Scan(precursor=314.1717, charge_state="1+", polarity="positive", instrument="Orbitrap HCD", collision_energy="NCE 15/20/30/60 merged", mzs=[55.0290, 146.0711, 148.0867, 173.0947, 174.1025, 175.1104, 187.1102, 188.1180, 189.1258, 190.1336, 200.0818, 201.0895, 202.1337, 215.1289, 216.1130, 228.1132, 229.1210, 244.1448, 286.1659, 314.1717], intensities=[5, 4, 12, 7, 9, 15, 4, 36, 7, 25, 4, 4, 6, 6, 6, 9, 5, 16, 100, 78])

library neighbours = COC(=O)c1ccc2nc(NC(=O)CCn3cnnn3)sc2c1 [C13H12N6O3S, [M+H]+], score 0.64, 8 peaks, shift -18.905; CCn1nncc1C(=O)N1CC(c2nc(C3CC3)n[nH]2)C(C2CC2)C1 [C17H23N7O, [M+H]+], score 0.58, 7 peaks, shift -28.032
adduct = [M+H]+
formula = C15H19N7O
groups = amide, benzene ring, imidazole
smiles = CC(C)c1nc2cc(NC(=O)CCn3cnnn3)ccc2n1C
